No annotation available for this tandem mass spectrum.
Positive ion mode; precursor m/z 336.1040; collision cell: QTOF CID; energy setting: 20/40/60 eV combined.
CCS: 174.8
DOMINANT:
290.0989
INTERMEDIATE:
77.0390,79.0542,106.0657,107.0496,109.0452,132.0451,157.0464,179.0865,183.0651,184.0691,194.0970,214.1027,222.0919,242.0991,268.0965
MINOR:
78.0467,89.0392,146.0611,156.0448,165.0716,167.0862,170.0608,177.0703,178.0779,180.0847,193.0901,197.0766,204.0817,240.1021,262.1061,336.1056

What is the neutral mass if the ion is [M+H]+? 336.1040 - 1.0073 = 335.0967 Da.
74 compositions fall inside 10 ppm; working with C17H15F2NO4 (-0.6 ppm; RDBE 10).
Taking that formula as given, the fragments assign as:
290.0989 C16H14F2NO2+, loss of formic acid (or H2O + CO) (CH2O2)
268.0965 C16H14NO3+, loss of CH2F2O
194.0970 C14H12N+, loss of C3H4F2O4
157.0464 C8H7F2O+, loss of C9H9NO3
109.0452 C7H6F+, loss of C10H10FNO4
These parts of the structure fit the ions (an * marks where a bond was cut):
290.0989 *Cc1cccc(NC(=O)Cc2cccc(OC(F)F)c2)c1
268.0965 *c1cccc(CC(=O)Nc2cccc(CC(=O)O)c2)c1
157.0464 *Cc1cccc(OC(F)F)c1
Formula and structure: C17H15F2NO4; O=C(O)Cc1cccc(NC(=O)Cc2cccc(OC(F)F)c2)c1
